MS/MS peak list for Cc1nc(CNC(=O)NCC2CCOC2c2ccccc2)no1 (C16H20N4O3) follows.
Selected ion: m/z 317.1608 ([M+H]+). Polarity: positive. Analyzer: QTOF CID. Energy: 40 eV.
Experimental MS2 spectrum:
BEGIN PEAKS
pico 97.040 intens. 150 = C4H5N2O+
pico 114.068 intens. 192 = C4H8N3O+
pico 115.056 intens. 221 = C9H7+
pico 117.071 intens. 173 = C9H9+
pico 127.056 intens. 106 = C10H7+
pico 128.063 intens. 1000 = C10H8+
pico 140.047 intens. 631 = C5H6N3O2+
pico 143.087 intens. 481 = C11H11+
END PEAKS
